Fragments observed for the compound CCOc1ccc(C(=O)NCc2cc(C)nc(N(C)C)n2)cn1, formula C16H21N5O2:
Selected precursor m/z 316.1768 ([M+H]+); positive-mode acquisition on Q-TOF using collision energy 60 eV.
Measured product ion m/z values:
66.0343; 11 [C4H4N+]
79.0185; 2 [C5H3O+]
94.0291; 69 [C5H4NO+]
95.0608; 13 [C5H7N2+]
122.0242; 100 [C6H4NO2+]
134.0717; 3 [C7H8N3+]
138.1028; 3 [C7H12N3+]
150.0556; 2 [C8H8NO2+]
150.1034; 2 [C8H12N3+]
151.0984; 19 [C7H11N4+]
165.1139; 11 [C8H13N4+]
166.1219; 9
Collision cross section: 186.6
